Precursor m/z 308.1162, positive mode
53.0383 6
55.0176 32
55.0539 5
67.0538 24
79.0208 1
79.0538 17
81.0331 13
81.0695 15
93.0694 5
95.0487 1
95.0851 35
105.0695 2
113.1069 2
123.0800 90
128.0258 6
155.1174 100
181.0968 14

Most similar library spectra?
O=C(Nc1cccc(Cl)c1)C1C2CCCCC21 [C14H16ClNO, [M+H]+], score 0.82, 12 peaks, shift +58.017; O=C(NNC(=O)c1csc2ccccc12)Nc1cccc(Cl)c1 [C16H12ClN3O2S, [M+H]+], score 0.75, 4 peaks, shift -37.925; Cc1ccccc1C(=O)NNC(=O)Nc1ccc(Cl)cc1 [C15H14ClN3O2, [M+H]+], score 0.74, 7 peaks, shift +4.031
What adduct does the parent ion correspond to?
[M+H]+
Which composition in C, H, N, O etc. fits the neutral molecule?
C15H18ClN3O2
Main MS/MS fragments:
181.0968 C9H13N2O2+, 155.1174 C8H15N2O+, 123.0800 C8H11O+, 95.0851 C7H11+, 81.0695 C6H9+, 81.0331 C5H5O+, 79.0538 C6H7+, 67.0538 C5H7+
To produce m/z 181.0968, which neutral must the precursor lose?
C6H6ClN
Chemical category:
N-phenylureas
Present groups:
amide; urea; benzene ring; aryl chloride
Compound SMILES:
O=C(NNC(=O)C1C2CCCCC21)Nc1ccc(Cl)cc1
Which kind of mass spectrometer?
Orbitrap ID-X
Collision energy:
NCE 15/20/60 merged
